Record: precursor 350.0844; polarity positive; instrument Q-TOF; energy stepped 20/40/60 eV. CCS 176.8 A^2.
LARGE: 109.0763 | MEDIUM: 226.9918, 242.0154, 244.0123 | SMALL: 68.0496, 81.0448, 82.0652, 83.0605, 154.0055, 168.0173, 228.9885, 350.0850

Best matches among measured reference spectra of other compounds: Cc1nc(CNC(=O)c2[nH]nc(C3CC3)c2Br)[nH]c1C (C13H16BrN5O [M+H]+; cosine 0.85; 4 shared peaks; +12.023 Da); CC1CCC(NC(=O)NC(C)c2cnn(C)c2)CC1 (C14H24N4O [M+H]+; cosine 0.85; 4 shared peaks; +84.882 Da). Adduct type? [M+H]+. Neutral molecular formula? C15H16ClN5OS. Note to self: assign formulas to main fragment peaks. 242.0154 C9H9ClN3OS+, 226.9918 C8H6ClN3OS+, 109.0763 C6H9N2+. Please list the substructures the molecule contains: methoxy, thioether, benzene ring, pyrazole, aryl chloride. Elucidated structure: COc1ccc(Cl)cc1-c1nnc(SCCc2ccnn2C)[nH]1. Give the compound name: 3-(5-chloro-2-methoxyphenyl)-5-{[2-(1-methyl-1H-pyrazol-5-yl)ethyl]sulfanyl}-4H-1,2,4-triazole.
